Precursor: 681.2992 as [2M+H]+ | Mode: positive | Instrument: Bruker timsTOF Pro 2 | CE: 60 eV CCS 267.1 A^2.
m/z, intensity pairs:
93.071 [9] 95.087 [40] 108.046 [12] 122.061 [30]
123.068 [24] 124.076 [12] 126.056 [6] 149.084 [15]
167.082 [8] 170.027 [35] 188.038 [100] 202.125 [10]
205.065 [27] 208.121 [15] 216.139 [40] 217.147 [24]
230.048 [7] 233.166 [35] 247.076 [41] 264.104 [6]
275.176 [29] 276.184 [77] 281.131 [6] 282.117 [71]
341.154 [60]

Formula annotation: C16H24N2O4S
Precursor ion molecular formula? C32H49N4O8S2+
Groups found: amide, sulfone
Annotation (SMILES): CC(=O)N1CC2(C1)C(C(=O)NC1CC3(CCC3)C1)CCS2(=O)=O
